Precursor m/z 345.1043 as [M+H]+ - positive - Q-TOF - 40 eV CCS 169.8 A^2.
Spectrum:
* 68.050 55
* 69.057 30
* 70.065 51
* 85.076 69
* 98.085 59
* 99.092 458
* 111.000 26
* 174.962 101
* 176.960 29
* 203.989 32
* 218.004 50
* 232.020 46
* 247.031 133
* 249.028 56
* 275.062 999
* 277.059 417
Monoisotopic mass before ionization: 344.0961. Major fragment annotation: 275.062 C11H16ClN2O2S+; 174.962 C6H4ClO2S+; 99.092 C5H11N2+. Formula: C15H21ClN2O3S. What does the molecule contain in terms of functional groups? amide, sulfonamide, benzene ring, aryl chloride. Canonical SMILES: CC(C)C(=O)N1CCCN(S(=O)(=O)c2ccccc2Cl)CC1.
